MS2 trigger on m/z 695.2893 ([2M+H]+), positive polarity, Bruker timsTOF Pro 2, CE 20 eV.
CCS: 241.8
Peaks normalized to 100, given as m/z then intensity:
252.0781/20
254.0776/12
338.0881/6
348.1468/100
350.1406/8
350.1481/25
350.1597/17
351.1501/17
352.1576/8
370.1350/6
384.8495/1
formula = C18H22ClN3O2
fragments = 348.1468 C18H23ClN3O2+
